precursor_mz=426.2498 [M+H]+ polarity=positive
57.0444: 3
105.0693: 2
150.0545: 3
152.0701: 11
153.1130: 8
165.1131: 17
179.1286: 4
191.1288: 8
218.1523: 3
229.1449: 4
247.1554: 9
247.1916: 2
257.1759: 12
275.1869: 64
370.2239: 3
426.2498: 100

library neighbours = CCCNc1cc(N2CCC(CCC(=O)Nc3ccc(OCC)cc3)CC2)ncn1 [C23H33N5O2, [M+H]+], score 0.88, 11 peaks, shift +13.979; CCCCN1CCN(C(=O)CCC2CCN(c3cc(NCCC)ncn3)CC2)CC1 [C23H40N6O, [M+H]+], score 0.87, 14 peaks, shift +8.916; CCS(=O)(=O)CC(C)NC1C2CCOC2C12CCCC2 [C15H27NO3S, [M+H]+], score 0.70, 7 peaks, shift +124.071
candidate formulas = C23H31N5O3 (-0.4 ppm), C17H37Cl2N7O (-2.7 ppm), C22H35NO7 (+2.8 ppm), C17H36ClN5O5 (+4.8 ppm); 29 CHNOPSFCl formulas within 5 ppm
formula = C23H31N5O3
smiles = CCCNc1cc(N2CCC(CCC(=O)Nc3ccc4c(c3)OCCO4)CC2)ncn1
instrument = Orbitrap ID-X
collision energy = NCE 20/60 merged
